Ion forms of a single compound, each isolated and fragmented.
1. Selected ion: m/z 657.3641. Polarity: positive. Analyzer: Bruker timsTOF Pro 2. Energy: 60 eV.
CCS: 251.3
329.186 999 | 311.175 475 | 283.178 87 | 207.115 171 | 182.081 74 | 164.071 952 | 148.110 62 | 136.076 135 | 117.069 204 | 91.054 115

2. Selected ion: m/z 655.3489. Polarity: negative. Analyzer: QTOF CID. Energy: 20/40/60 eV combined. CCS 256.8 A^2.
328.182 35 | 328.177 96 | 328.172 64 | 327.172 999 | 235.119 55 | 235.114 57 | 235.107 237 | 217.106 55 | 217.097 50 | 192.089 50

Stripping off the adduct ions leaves 328.1784 from 657.3641 as [2M+H]+; 328.1781 from 655.3489 as [2M-H]-.
Neutral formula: C19H24N2O3. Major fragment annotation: from the [2M-H]- precursor, 327.172 C19H23N2O3-, 235.107 C12H15N2O3-, 217.097 C12H13N2O2-. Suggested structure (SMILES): CC(C)c1cc(C(=O)N(C)CC(O)Cc2ccccc2)cc(O)n1.
